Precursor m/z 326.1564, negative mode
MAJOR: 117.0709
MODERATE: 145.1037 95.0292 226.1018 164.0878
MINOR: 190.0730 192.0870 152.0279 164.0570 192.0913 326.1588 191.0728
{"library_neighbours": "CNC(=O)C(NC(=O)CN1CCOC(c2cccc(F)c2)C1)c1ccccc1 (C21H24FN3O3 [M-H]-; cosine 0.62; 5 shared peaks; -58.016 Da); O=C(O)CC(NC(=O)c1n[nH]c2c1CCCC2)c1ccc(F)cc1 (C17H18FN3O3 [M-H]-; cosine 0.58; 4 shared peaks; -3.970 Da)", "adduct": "[M-H]-", "candidate_formulas": "C20H22FNO2 (+0.7 ppm), C12H21N7O4 (-5.6 ppm), C20H25NOS (-6.1 ppm), C18H21F4N (+8.1 ppm); 33 CHNOPSFCl formulas within 10 ppm", "formula": "C20H22FNO2", "rdbe": "10", "smiles": "CC1(C)CC(c2ccccc2)CN1Cc1ccc(F)cc1C(=O)O", "instrument": "Bruker timsTOF Pro 2", "collision_energy": "40 eV", "ccs": "180.7"}
